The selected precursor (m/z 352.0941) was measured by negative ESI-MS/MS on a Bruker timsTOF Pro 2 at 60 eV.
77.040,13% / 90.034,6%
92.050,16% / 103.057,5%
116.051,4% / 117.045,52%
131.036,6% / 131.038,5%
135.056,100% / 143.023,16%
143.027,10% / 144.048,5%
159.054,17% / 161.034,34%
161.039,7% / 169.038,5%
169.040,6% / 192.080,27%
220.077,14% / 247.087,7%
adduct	[M-H]-
neutral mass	353.1012
candidate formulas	C18H15N3O5 (+0.6 ppm), C9H17F2N9S2 (-0.7 ppm), C15H19ClF3NO3 (+2.3 ppm); 97 CHNOPSFCl formulas within 10 ppm
formula	C18H15N3O5
fragments	192.080 C9H10N3O2-, 117.045 C7H5N2-, 77.040 C6H5-
smiles	NC(=O)NC(=O)c1cccc(NC(=O)C2Cc3ccccc3C(=O)O2)c1
name	N-{3-[(carbamoylamino)carbonyl]phenyl}-1-oxo-3,4-dihydro-1H-2-benzopyran-3-carboxamide
